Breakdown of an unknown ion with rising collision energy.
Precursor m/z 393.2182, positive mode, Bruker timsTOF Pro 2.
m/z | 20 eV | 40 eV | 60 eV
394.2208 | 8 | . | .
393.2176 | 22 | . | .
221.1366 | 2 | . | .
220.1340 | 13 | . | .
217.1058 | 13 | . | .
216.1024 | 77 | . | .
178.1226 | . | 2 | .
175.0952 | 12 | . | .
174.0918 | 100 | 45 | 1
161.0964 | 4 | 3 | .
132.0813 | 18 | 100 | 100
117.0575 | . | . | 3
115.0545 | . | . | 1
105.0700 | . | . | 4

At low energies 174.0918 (C11H12NO+) dominates the spectrum; 132.0813 (C9H10N+) does so at high energies.
1. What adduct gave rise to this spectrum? [M+H]+
2. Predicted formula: C24H28N2O3
3. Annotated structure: c1(C2(CNC(=O)CC3c4ccccc4CCN3C(C)=O)CC2)cccc(OC)c1
